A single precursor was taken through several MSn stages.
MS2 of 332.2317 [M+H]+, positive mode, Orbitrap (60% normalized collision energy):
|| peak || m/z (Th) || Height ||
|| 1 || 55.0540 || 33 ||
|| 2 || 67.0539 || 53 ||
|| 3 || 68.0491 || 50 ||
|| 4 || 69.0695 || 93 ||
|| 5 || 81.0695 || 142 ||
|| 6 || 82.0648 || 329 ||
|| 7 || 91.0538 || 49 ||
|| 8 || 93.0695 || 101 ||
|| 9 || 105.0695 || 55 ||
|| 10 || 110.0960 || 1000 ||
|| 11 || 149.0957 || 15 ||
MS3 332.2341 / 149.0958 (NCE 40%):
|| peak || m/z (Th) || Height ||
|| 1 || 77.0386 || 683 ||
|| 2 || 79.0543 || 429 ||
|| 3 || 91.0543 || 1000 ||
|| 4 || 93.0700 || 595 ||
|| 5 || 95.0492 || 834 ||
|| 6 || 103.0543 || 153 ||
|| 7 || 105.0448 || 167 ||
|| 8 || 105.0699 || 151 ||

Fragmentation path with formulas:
C19H30N3O2+, minus C9H17N3O gives C10H13O+
{"formula": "C19H29N3O2", "smiles": "CCOCc1ccc(CNC(=O)CNC2CCNC23CCC3)cc1"}
